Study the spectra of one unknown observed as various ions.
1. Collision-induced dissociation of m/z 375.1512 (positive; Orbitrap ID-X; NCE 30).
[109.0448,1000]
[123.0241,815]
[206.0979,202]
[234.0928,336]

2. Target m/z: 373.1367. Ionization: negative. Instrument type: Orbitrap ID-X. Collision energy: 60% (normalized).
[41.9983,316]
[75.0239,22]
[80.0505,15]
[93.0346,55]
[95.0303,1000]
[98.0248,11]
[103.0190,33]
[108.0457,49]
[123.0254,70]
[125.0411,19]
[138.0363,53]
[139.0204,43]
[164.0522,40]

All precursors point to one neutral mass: 374.1439 from 375.1512 as [M+H]+, 374.1440 from 373.1367 as [M-H]-.
FORMULA: C20H20F2N2O3
FRAGMENTS: from the [M-H]- precursor, 138.0363 C7H5FNO-, 123.0254 C7H4FO-, 95.0303 C6H4F-, 93.0346 C6H5O-, 41.9983 CNO-
SMILES: O=C(NOCc1ccc(F)cc1)C1CCCN(C(=O)c2ccc(F)cc2)C1
